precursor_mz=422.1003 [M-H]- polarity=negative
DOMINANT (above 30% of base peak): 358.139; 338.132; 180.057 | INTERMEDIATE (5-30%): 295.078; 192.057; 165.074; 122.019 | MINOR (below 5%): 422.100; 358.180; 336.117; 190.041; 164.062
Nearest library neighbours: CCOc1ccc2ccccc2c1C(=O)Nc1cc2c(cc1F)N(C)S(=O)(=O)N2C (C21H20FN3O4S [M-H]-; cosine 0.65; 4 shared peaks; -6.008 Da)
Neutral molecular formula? C19H22FN3O3S2
Major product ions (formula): 358.139 C19H21FN3OS-, 338.132 C19H20N3OS-
Which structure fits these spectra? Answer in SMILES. CC(C)Sc1ccc(CC(=O)Nc2cc3c(cc2F)N(C)S(=O)(=O)N3C)cc1
Instrument: Orbitrap ID-X
Energy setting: NCE 20
